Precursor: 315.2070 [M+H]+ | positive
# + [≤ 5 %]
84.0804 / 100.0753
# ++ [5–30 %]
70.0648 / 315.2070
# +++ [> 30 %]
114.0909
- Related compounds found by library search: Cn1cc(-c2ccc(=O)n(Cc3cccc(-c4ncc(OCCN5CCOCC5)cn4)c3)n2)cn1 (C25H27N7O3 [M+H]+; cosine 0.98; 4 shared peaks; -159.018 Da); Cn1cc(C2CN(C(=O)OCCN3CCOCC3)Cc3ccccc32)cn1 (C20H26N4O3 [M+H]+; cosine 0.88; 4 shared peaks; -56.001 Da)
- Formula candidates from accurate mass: C19H26N2O2 (+0.9 ppm), C14H29F3N2S (-2.0 ppm), C9H27FN8OS (-4.9 ppm); 12 CHNOPSFCl formulas within 5 ppm
- Anyone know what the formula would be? C19H26N2O2
- Structure, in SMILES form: CC(C(=O)Nc1c2c(cc3c1CCC3)CCC2)N1CCOCC1
- MS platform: Orbitrap ID-X
- Energy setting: merged NCE 20/30/60
